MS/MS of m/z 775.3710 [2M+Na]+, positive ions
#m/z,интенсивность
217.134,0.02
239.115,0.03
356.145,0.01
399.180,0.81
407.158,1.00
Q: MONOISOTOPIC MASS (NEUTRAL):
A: 376.1899
Q: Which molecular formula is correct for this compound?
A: C22H24N4O2
Q: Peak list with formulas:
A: 399.180 C22H24N4NaO2+
Q: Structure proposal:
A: Cc1ccc(-c2noc(CN3CCCC(C(=O)Nc4ccccc4)C3)n2)cc1
Q: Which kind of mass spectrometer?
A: Bruker timsTOF Pro 2
Q: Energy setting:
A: 40 eV
Q: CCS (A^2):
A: 260.2
